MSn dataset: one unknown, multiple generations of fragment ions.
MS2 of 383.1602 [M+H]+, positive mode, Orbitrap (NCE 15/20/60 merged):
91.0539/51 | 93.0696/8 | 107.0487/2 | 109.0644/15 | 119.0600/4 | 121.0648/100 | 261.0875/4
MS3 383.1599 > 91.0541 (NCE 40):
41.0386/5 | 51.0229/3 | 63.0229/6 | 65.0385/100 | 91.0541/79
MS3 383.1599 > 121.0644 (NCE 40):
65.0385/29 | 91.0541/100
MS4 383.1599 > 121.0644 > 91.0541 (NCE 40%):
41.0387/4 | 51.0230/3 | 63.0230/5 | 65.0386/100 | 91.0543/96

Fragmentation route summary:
C21H23N2O5+ -(C14H16N2O5)-> C7H7+
C21H23N2O5+ -(C13H14N2O4)-> C8H9O+ -(CH2O)-> C7H7+
Formula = C21H22N2O5
Smiles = COc1ccccc1CN(CC1CCCO1)C(=O)c1cccc2[nH]c(=O)oc12
